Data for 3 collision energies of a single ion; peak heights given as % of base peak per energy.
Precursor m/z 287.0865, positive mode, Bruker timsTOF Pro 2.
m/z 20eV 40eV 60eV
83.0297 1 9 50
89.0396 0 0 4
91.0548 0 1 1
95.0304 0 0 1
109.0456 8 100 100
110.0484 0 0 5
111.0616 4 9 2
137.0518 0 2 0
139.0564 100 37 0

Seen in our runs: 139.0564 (C8H8FO+) tops the low-energy scan, 109.0456 (C7H6F+) tops the high-energy scan.
What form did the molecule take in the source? [M+H]+. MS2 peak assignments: 139.0564 C8H8FO+; 109.0456 C7H6F+; 83.0297 C5H4F+. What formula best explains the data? C12H15FN2O3S. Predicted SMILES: CNC(=O)NC(=O)CSCc1cc(F)ccc1OC. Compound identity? 1-(2-{[(5-fluoro-2-methoxyphenyl)methyl]sulfanyl}acetyl)-3-methylurea.
